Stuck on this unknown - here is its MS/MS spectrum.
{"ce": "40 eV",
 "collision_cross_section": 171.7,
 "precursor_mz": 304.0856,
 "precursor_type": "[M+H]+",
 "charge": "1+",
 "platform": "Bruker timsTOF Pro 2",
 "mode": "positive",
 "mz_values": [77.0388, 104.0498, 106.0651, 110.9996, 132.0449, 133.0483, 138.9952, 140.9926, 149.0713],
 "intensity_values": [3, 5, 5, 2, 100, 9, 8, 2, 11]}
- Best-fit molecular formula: C15H14ClN3O2
- Which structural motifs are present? amide; urea; benzene ring; aryl chloride
- Structure, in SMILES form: NC(=O)Nc1cccc(CNC(=O)c2ccc(Cl)cc2)c1
